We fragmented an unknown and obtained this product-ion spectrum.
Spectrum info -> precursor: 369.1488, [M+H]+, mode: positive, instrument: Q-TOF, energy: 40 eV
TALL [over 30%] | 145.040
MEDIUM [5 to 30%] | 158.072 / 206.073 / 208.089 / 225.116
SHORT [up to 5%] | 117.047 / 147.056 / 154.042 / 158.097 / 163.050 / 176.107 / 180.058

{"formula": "C20H21ClN4O", "smiles": "c1cc(Cl)cc(N2CCC(CNC(=O)c3c[nH]c4cccnc34)C2)c1C"}
